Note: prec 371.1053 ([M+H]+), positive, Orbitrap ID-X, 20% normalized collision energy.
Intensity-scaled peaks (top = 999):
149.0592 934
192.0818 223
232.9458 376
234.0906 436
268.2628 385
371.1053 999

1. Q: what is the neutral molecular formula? C19H18N2O4S
2. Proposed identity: Parecoxib
3. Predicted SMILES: CCC(=O)NS(=O)(=O)c1ccc(-c2c(-c3ccccc3)noc2C)cc1
